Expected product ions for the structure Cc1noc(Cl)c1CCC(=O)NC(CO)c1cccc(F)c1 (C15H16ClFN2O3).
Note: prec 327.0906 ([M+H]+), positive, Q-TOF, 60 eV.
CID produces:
75.024:16
75.996:65 "C2H3ClN+"
80.051:9
91.055:52 "C7H7+"
95.030:11 "C6H4F+"
101.039:100 "C8H5+"
102.011:11 "C4H5ClN+"
109.045:24 "C7H6F+"
118.066:15
121.046:72 "C8H6F+"
129.046:12
130.006:18
Ion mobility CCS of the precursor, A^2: 167.1
